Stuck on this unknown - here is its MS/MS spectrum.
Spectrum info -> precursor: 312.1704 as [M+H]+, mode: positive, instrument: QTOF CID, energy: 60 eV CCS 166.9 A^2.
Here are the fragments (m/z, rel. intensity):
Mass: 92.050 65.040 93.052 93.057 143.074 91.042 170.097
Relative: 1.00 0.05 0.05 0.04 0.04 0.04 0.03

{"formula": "C18H21N3O2", "smiles": "NC(=O)C1CCCN1Cc1ccc(OCc2ccccn2)cc1"}
